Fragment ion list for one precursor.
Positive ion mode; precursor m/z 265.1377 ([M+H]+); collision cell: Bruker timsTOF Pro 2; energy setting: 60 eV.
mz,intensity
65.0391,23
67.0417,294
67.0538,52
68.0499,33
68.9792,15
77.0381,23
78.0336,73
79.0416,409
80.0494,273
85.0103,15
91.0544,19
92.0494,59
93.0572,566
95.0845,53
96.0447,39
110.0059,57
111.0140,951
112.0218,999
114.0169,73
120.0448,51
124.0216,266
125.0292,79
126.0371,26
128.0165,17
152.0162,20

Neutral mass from [M+H]+: 265.1377 - 1.0073 = 264.1304 Da.
Of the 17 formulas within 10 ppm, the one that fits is C14H20N2OS (+3.0 ppm, RDBE 6).
Annotated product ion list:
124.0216 C6H6NS+, loss of C8H15NO
112.0218 C5H6NS+, loss of C9H15NO
111.0140 C5H5NS+, loss of C9H16NO
93.0572 C6H7N+, loss of C8H14NOS
80.0494 C5H6N+, loss of C9H15NOS
79.0416 C5H5N+, loss of C9H16NOS
67.0417 C4H5N+, loss of C10H16NOS
Rough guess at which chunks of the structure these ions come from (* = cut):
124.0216 *CSc1ccncc1
112.0218 *Sc1ccncc1
111.0140 *Sc1ccncc1
80.0494 *c1ccncc1
Match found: C14H20N2OS / O=C(CSc1ccncc1)NC1CCCCCC1
